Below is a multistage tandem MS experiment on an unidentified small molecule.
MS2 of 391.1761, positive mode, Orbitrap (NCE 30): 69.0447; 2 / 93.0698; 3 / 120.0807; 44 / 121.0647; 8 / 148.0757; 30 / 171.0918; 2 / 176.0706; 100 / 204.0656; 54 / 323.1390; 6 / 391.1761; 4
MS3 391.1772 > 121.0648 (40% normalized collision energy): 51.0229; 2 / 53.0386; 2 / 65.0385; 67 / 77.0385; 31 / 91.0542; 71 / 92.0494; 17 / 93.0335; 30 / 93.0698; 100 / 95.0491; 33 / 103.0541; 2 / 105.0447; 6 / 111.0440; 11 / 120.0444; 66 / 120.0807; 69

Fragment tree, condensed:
C22H23N4O3+ -(C14H14N4O2)-> C8H9O+
What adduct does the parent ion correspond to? [M+H]+. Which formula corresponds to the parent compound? C22H22N4O3. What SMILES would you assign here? c12ccccc1OC(C)C(=O)N2CC(=O)NCc1ccccc1Cn1ccnc1.
